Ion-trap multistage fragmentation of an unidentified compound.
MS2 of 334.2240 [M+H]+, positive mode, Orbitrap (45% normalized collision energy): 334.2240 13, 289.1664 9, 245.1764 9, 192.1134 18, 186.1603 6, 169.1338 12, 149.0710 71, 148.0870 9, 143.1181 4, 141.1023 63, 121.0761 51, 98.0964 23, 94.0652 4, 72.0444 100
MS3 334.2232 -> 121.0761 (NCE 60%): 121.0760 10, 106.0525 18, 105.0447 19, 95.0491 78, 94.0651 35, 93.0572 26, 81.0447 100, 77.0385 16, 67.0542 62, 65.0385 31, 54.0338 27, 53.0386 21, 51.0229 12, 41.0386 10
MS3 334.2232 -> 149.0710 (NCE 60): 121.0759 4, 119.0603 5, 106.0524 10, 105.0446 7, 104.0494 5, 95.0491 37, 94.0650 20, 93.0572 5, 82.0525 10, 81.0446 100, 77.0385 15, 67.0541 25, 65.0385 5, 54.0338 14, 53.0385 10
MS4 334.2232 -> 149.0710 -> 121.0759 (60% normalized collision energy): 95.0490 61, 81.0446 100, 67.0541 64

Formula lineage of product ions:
C17H28N5O2+ -(C10H19N3O2)-> C7H9N2+
C17H28N5O2+ -(C9H19N3O)-> C8H9N2O+ -(CO)-> C7H9N2+
What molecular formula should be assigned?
C17H27N5O2
Resolved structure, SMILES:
CN(C)C(=O)N1CCN(C(=O)C2CCn3cncc3C2)C(C)(C)C1
